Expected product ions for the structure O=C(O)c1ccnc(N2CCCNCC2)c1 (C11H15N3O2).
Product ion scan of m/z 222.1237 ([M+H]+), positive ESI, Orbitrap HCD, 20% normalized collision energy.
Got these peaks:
58.0651 27, 151.0506 4, 165.0661 58, 179.0818 78, 222.1242 100
